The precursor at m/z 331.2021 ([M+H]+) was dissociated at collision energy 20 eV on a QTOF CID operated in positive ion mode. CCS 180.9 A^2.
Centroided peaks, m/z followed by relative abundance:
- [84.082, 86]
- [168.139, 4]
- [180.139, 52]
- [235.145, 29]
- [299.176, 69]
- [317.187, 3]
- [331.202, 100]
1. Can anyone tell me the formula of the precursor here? C19H27N2O3+
2. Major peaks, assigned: 299.176 C18H23N2O2+; 235.145 C13H19N2O2+; 180.139 C11H18NO+; 168.139 C10H18NO+; 84.082 C5H10N+
3. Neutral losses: CH4O (methanol) to 299.176
4. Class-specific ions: 84.082 = tetrahydropyridinium (piperidine type)
5. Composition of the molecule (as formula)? C19H26N2O3
6. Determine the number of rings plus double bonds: 8
7. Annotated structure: COC(=O)c1cccc(NC2CCN(C(=O)CC3CCC3)CC2)c1
